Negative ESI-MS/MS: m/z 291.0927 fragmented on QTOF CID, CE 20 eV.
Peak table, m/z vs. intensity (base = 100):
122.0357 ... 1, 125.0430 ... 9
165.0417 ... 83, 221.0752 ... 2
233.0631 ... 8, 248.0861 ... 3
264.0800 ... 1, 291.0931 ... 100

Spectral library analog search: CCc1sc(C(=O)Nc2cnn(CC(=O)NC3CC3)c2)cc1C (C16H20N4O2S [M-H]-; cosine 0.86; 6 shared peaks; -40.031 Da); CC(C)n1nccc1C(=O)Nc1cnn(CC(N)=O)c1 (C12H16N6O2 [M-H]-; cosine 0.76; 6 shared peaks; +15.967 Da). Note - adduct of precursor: [M-H]-. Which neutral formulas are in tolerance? C13H16N4O2S (+2.0 ppm), C11H21N2O3PS (-3.7 ppm), C6H16F3N6O2P (-8.5 ppm); 39 CHNOPSFCl formulas within 10 ppm. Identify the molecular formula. C13H16N4O2S. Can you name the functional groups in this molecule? amide; thiophene; pyrazole. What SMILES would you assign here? CCc1sc(C(=O)Nc2cnn(CC(N)=O)c2)cc1C. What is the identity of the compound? N-[1-(carbamoylmethyl)-1H-pyrazol-4-yl]-5-ethyl-4-methylthiophene-2-carboxamide.
